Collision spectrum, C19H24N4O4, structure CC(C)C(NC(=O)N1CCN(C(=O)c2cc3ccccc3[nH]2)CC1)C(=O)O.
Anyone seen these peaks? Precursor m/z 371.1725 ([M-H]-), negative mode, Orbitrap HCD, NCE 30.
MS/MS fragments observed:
m/z (Th)  abundance Ion
=============================
41.9980   14        CNO-
99.0442   9
142.0498  100
228.1125  11
